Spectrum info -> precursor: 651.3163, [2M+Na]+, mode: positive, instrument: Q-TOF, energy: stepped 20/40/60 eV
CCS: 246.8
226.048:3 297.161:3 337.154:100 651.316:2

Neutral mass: 314.1630
Identify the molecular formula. C18H22N2O3
Deduce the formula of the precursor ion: C36H44N4NaO6+
Best-matching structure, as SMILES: c1cccc2cc(C(=O)N(CC(C)(C)O)C3CC3)nc(OC)c12
